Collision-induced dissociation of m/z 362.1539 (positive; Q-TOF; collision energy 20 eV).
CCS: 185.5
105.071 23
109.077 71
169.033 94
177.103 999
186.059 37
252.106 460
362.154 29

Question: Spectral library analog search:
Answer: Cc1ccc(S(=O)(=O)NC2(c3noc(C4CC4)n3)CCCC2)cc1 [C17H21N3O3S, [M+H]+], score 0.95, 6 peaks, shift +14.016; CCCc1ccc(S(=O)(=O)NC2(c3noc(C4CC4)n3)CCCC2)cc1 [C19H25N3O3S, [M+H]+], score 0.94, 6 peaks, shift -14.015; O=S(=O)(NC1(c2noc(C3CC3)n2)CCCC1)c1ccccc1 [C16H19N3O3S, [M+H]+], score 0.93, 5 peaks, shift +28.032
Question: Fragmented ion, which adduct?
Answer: [M+H]+
Question: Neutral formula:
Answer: C18H23N3O3S
Question: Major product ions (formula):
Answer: 252.106 C13H18NO2S+, 186.059 C8H12NO2S+, 177.103 C10H13N2O+, 169.033 C8H9O2S+, 109.077 C6H9N2+
Question: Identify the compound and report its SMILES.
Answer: Cc1ccc(S(=O)(=O)NC2(c3noc(C4CC4)n3)CCCC2)cc1C
